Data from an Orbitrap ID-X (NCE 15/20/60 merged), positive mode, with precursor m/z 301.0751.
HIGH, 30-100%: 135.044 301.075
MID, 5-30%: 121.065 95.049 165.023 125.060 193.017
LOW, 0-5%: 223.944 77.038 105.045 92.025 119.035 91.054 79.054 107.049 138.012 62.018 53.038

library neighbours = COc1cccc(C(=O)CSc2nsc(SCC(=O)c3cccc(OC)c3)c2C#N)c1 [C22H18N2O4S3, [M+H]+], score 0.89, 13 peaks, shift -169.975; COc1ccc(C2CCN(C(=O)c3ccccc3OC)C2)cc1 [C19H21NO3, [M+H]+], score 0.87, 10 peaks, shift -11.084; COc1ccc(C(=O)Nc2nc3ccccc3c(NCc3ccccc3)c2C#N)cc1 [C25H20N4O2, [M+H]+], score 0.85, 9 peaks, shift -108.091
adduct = [M+H]+
neutral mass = 300.0681
formula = C14H12N4O2S
fragments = 193.017 C7H5N4OS+, 165.023 C6H5N4S+, 135.044 C8H7O2+, 121.065 C8H9O+, 95.049 C6H7O+, 77.038 C6H5+
diagnostic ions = 135.044 = methylenedioxybenzyl or methoxybenzoyl, 77.038 = phenyl
groups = ketone, methoxy, thioether, benzene ring, imidazole, pyrimidine
name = 1-(4-methoxyphenyl)-2-(7H-purin-6-ylsulfanyl)ethanone
smiles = COc1ccc(C(=O)CSc2ncnc3nc[nH]c23)cc1
